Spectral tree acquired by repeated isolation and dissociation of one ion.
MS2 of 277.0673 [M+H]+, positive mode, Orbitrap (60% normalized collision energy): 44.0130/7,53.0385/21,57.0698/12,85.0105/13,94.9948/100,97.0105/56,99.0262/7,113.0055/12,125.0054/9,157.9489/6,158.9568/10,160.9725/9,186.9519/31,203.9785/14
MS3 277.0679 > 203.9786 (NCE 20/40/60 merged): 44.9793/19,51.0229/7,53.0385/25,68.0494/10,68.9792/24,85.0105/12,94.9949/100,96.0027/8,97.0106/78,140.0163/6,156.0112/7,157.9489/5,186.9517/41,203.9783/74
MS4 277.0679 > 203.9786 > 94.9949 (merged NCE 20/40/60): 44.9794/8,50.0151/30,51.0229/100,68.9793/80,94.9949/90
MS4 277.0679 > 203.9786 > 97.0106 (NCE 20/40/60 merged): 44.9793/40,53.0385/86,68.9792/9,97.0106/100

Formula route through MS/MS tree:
C10H17N2O3S2+ -(C4H11N)-> C6H6NO3S2+ -(CH3NO3S)-> C5H3S+
C10H17N2O3S2+ -(C4H11N)-> C6H6NO3S2+ -(CHNO3S)-> C5H5S+
Predicted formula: C10H16N2O3S2
Connectivity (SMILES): CCC(C)NC(=O)c1cc(S(N)(=O)=O)c(C)s1
